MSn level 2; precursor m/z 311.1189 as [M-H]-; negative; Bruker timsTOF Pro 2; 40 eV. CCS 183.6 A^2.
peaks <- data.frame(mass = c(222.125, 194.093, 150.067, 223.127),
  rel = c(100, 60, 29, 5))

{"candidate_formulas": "C11H14F2N8O (+1.0 ppm), C13H26ClO4P (+1.5 ppm), C13H20N4O3S (+1.8 ppm), C11H22FN2O5P (+3.7 ppm); 41 CHNOPSFCl formulas within 10 ppm", "formula": "C13H20N4O3S", "smiles": "COc1nnc(NC(=O)N2CCC(OC3CCC3)CC2)s1", "name": "4-cyclobutoxy-N-(5-methoxy-1,3,4-thiadiazol-2-yl)piperidine-1-carboxamide"}
